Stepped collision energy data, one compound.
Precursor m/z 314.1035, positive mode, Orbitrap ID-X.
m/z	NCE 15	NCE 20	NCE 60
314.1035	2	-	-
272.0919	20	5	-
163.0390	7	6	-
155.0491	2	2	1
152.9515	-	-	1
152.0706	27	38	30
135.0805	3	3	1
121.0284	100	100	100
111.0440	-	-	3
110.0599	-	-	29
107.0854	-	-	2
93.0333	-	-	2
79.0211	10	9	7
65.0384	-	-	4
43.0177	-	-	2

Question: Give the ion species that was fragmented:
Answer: [M+H]+
Question: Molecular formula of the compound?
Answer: C17H15NO5
Question: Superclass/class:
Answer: Depsides and depsidones
Question: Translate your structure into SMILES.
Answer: CC(=O)Nc1ccc(OC(=O)c2ccccc2OC(C)=O)cc1
Question: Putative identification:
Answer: Benorilate
